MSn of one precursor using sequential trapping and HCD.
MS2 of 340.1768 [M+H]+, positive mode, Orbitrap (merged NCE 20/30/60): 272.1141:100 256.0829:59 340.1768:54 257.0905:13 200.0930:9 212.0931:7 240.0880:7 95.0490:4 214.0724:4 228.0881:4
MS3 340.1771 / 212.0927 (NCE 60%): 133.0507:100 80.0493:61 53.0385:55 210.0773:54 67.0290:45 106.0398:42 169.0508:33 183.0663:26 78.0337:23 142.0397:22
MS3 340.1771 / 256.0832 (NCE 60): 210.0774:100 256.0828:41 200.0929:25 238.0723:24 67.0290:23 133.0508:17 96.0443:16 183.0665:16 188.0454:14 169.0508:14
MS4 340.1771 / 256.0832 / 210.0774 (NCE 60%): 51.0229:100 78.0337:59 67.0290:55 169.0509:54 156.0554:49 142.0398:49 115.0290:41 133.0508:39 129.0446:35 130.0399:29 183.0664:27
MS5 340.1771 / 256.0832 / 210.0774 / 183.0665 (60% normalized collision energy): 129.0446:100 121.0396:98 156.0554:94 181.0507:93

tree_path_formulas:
C18H22N5O2+, minus C7H12O2 gives C11H10N5+
C18H22N5O2+, minus C6H12 gives C12H10N5O2+, minus CH2O2 gives C11H8N5+, minus CHN gives C10H7N4+
FORMULA	C18H21N5O2
SMILES	c1cc(OC)c(OC2CCCC2)cc1Nc1ncnc2c1ncn2C
